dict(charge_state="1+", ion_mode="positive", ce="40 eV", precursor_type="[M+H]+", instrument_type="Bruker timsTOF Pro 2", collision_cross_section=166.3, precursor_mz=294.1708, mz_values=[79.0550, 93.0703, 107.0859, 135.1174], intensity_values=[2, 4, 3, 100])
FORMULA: C16H23NO4
SMILES: O=C(O)C1CC(O)CN1C(=O)C12CC3CC(CC(C3)C1)C2
